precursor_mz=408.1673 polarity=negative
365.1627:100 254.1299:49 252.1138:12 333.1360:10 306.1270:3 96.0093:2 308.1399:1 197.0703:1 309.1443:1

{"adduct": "[M-H]-", "neutral_mass": "409.1750", "formula": "C21H23N5O4", "smiles": "COc1ccccc1-c1ccnc(C2CCN(C(=O)CC3NC(=O)NC3=O)CC2)n1", "instrument": "Bruker timsTOF Pro 2", "collision_energy": "40 eV", "ccs": "197.8"}
